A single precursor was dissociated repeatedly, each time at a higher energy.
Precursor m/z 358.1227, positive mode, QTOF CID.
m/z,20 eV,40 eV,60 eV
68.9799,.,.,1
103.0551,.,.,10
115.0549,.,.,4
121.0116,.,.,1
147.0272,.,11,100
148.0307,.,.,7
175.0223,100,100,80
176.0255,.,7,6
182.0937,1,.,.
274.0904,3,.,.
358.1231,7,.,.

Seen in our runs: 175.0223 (C10H7OS+) tops the low-energy scan, 147.0272 (C9H7S+) tops the high-energy scan.
adduct	[M+H]+
fragments	175.0223 C10H7OS+, 147.0272 C9H7S+
formula	C18H19N3O3S
smiles	COC1CC(c2nnc(C)o2)N(C(=O)c2sc3ccccc3c2C)C1
